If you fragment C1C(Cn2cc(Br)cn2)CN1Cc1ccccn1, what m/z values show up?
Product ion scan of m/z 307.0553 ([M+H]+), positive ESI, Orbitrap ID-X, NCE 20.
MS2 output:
strong (>30%): 307.055
medium (5-30%): 121.076 161.107 198.986 201.002
